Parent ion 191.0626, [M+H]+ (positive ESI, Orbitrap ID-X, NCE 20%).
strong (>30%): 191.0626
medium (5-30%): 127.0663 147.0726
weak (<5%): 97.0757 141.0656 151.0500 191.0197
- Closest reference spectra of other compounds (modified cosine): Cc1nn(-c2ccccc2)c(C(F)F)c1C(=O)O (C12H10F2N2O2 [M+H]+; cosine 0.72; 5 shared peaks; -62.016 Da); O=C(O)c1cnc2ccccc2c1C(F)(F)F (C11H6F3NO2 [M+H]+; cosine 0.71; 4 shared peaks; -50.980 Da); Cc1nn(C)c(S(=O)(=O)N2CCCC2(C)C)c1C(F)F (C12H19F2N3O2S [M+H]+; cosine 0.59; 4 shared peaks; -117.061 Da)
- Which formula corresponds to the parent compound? C7H8F2N2O2
- Ion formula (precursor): C7H9F2N2O2+
- Key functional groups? carboxylic acid; pyrazole
- Annotated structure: Cc1nn(C)c(C(F)F)c1C(=O)O
